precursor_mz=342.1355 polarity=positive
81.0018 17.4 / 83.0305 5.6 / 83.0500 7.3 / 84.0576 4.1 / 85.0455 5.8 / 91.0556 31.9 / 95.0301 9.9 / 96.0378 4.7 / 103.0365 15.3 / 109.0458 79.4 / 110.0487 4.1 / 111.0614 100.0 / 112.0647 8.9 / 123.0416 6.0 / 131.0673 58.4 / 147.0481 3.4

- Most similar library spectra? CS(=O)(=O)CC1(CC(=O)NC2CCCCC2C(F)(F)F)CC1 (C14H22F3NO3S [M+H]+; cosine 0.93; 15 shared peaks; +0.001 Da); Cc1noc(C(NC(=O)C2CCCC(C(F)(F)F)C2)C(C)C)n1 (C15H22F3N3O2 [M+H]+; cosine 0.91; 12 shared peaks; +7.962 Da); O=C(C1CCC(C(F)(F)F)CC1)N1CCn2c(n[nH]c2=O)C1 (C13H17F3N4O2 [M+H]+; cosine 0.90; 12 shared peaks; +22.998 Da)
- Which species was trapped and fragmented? [M+H]+
- What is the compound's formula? C14H22F3NO3S
- SMILES: CS(=O)(=O)CC1(CC(=O)NC2CCC(C(F)(F)F)CC2)CC1
- MS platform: Bruker timsTOF Pro 2
- Collision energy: 60 eV
- CCS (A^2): 176.5
